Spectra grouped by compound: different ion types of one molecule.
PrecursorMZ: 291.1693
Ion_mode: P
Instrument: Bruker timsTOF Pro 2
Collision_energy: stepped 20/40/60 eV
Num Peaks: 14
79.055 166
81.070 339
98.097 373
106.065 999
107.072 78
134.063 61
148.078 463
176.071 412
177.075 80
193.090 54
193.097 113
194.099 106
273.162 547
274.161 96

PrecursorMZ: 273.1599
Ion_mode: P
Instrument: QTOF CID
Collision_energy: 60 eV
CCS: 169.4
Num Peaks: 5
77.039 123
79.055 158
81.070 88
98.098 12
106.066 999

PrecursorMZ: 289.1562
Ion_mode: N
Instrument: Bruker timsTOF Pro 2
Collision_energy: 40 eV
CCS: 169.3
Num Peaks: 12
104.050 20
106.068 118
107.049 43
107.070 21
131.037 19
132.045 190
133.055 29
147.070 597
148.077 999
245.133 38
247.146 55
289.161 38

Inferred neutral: 290.1620 from 291.1693 as [M+H]+, 290.1632 from 273.1599 as [M+H-H2O]+, 290.1635 from 289.1562 as [M-H]-
Q: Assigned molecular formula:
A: C16H22N2O3
Q: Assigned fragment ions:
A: from the [M-H]- precursor, 247.146 C14H19N2O2-; 245.133 C14H17N2O2-; 148.077 C9H10NO-; 147.070 C9H9NO-; 106.068 C7H8N-
Q: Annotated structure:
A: CC(=O)Nc1ccc(CC(=O)NC2CCC(O)CC2)cc1
Q: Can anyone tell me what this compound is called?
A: 2-(4-acetamidophenyl)-N-(4-hydroxycyclohexyl)acetamide
